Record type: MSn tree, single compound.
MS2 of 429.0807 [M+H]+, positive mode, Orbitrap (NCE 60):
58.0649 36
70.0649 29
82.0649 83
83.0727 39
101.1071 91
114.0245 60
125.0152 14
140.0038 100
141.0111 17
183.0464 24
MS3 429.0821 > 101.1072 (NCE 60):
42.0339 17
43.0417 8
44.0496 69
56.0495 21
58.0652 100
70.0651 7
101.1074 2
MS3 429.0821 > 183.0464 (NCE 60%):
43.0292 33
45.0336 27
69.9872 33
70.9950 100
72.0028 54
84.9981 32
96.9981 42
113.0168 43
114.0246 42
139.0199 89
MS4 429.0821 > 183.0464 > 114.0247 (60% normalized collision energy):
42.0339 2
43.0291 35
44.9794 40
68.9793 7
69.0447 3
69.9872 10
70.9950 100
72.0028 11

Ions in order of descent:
C17H22ClN4O3S2+ -(C12H9ClN2O3S2)-> C5H13N2+
1. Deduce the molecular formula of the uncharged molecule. C17H21ClN4O3S2
2. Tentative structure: C1CN(C)CCN1C(=O)Cc1csc(NS(=O)(=O)c2cccc(Cl)c2C)n1
